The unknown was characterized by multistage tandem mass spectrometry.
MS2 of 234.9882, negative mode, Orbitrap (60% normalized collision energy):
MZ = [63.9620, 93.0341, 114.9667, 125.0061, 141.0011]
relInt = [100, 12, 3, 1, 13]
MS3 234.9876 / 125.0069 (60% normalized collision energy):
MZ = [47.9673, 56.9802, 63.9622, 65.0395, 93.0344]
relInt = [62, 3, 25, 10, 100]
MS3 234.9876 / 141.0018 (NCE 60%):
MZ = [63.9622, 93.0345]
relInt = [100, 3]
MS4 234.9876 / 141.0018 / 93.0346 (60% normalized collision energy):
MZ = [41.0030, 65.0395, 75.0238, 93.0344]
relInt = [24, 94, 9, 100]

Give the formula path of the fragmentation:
C8H5F2O4S-, minus C2F2O3 gives C6H5OS-
C8H5F2O4S-, minus C2F2O2 gives C6H5O2S-, minus OS gives C6H5O-
{"adduct": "[M-H]-", "formula": "C8H6F2O4S", "smiles": "O=C(O)c1ccccc1S(=O)(=O)C(F)F"}
